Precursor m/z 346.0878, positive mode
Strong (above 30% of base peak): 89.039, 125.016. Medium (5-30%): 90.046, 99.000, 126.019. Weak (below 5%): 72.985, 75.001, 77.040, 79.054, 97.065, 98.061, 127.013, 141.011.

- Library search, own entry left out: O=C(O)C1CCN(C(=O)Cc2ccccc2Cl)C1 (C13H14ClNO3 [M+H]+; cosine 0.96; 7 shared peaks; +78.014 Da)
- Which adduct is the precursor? [M+H]+
- Monoisotopic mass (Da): 345.0802
- What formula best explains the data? C15H20ClNO4S
- Assign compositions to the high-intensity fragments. 125.016 C7H6Cl+; 97.065 C6H9O+; 89.039 C7H5+
- Which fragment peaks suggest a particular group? 125.016 = chlorobenzyl
- Deduced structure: Cc1cccc(Cl)c1S(=O)(=O)N1CCOC2(CCCOC2)C1
- Instrument: Bruker timsTOF Pro 2
- Collision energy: 60 eV
- CCS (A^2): 166.4
